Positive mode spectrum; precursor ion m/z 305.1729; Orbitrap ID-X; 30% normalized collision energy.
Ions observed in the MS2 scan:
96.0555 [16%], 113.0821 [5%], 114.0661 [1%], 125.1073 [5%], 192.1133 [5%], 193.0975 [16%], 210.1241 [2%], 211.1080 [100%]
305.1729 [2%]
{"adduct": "[M+H]+", "candidate_formulas": "C13H24F4O3 (-1.8 ppm), C14H20N6O2 (+2.8 ppm), C14H28N2OS2 (+4.3 ppm); 11 CHNOPSFCl formulas within 5 ppm", "formula": "C14H20N6O2", "precursor_ion": "C14H21N6O2+", "fragments": "193.0975 C10H13N2O2+, 113.0821 C4H9N4+, 96.0555 C4H6N3+", "groups": "amide, pyrimidine", "smiles": "Cc1nc(C(C)(C)C)[nH]c(=O)c1C(=O)NC(C)c1ncn[nH]1"}
